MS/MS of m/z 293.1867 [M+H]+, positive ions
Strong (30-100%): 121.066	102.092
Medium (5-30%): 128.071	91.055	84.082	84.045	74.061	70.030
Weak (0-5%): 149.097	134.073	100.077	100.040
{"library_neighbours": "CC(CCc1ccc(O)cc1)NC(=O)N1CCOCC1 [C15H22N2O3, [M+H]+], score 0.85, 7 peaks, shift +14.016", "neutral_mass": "292.1787", "candidate_formulas": "C16H24N2O3 (+2.5 ppm), C14H26F2N2S (+3.2 ppm), C11H25ClN6O (+5.4 ppm), C14H21FN6 (-6.0 ppm), C10H25N6O2P (+6.0 ppm); 14 CHNOPSFCl formulas within 10 ppm", "formula": "C16H24N2O3", "smiles": "COc1cccc(CC(C)NC(=O)N2CCCOCC2)c1", "instrument": "Bruker timsTOF Pro 2", "collision_energy": "40 eV", "ccs": "165.1"}
